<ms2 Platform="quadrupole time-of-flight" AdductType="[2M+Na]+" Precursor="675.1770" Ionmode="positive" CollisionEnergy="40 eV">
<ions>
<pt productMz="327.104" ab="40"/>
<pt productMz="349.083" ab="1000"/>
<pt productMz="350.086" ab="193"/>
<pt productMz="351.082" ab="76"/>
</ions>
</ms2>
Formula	C14H18N2O5S
Precursor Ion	C28H36N4NaO10S2+
Fragments	349.083 C14H18N2NaO5S+
